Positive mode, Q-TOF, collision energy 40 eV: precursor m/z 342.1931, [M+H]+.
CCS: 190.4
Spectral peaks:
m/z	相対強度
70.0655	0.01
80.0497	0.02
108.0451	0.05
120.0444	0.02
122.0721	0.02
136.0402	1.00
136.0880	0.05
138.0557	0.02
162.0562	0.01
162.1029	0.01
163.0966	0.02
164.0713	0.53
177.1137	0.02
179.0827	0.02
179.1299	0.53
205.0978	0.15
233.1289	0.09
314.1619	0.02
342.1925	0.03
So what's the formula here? C18H23N5O2. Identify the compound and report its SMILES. CCOc1nc(C)ccc1C(=O)N1CCN(c2ccnc(C)n2)CC1. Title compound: 4-[4-(2-ethoxy-6-methylpyridine-3-carbonyl)piperazin-1-yl]-2-methylpyrimidine.
